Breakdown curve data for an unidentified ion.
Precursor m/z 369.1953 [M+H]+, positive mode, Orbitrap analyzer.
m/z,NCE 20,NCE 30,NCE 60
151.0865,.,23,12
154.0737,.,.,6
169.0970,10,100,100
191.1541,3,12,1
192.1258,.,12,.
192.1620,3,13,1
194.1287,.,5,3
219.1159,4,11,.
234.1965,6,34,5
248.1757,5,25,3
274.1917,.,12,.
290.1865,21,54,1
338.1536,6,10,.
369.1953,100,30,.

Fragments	290.1865 C16H24N3O2+; 274.1917 C16H24N3O+; 248.1757 C14H22N3O+; 234.1965 C14H24N3+; 219.1159 C9H19N2O2S+; 192.1258 C11H16N2O+; 151.0865 C8H11N2O+
Formula	C17H28N4O3S
Smiles	CN=S1(=O)CCC2(CC1)CN(C(=O)c1nc[nH]c1C(C)(C)C)CCO2
